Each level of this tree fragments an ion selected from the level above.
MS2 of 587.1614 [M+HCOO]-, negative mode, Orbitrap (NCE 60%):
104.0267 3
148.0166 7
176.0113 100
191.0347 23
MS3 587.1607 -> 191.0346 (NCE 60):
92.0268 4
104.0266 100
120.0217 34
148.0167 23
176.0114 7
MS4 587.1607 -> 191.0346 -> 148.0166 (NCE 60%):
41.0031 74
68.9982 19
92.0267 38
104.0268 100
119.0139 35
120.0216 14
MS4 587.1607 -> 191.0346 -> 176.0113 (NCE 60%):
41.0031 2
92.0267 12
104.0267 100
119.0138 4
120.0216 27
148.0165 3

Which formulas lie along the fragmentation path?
C25H31O16- -(C15H24O12)-> C10H7O4- -(C2H3O)-> C8H4O3-
C25H31O16- -(C15H24O12)-> C10H7O4- -(CH3)-> C9H4O4-
1. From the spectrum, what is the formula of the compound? C24H30O14
2. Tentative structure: c1cc2cc(OC)c(OC3OC(COC4OC(C)C(O)C(O)C4O)C(O)C(OC(C)=O)C3O)cc2oc1=O
